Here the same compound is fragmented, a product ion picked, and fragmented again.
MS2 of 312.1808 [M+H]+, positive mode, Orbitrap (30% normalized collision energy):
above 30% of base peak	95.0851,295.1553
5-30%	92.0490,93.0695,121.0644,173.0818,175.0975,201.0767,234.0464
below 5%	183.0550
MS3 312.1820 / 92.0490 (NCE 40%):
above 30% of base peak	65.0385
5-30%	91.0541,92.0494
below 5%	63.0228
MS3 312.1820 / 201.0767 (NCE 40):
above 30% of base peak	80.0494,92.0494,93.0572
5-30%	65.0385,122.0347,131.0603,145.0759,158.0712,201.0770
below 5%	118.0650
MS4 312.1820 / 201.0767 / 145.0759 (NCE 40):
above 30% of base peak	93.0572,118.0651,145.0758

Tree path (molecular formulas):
C17H22N5O+, minus C11H16N4O gives C6H6N+
C17H22N5O+, minus C7H13N gives C10H9N4O+, minus CN2O gives C9H9N2+
Question: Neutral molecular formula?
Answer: C17H21N5O
Question: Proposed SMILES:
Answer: c1ncccc1Cn1cc(NC(=O)C2CC3CC(N)C3C2)cn1
Question: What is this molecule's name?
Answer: rac-(1R,5R,6S)-6-amino-N-{1-[(pyridin-3-yl)methyl]-1H-pyrazol-4-yl}bicyclo[3.2.0]heptane-3-carboxamide
